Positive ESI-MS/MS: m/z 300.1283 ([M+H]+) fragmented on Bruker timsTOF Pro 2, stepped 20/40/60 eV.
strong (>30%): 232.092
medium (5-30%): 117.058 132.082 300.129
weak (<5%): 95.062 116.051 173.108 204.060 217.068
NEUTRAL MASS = 299.1205
PRECURSOR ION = C15H18N5S+
FRAGMENTS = 232.092 C12H14N3S+; 217.068 C11H11N3S+; 95.062 C5H7N2+
FORMULA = C15H17N5S
RDBE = 10
GROUPS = thioether, benzene ring, pyrazole
SMILES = CCc1ccc(-c2nnc(SCCn3cccn3)[nH]2)cc1
